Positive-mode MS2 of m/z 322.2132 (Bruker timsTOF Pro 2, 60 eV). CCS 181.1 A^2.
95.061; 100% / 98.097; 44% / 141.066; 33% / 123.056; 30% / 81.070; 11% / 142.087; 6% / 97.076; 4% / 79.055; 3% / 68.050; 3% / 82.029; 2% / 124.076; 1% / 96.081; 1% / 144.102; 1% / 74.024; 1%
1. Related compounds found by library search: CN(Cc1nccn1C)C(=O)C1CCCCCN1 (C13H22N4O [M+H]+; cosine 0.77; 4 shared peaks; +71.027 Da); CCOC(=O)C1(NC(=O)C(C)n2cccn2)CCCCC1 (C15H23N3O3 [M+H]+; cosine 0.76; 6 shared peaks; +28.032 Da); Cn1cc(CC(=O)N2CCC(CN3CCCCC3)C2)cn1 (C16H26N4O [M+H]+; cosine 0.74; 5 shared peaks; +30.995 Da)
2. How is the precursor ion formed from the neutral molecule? [M+H]+
3. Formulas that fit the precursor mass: C10H27N9OS (0.0 ppm), C17H27N3O3 (+2.1 ppm), C15H32NO4P (-3.0 ppm), C11H28N7O2P (+5.3 ppm); 15 CHNOPSFCl formulas within 10 ppm
4. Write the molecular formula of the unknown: C17H27N3O3
5. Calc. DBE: 6
6. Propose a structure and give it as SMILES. CC1CCCC(C(=O)OC(C)(C)C)N1C(=O)Cc1ccnn1C
